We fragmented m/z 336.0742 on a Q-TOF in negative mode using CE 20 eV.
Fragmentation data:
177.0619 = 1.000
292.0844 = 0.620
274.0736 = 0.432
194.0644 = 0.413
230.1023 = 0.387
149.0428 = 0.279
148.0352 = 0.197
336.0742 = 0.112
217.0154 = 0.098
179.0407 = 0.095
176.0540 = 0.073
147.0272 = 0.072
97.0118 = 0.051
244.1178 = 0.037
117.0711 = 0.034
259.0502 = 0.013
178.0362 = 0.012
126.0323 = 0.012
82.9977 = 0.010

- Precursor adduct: [M-H]-
- Assigned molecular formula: C16H19NO3S2
- Which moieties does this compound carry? carboxylic acid; tertiary amine; benzene ring; thiophene
- Identify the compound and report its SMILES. CC(c1ccc(S(C)=O)cc1)N(C)Cc1csc(C(=O)O)c1
- Chemical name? 4-({[1-(4-methanesulfinylphenyl)ethyl](methyl)amino}methyl)thiophene-2-carboxylic acid
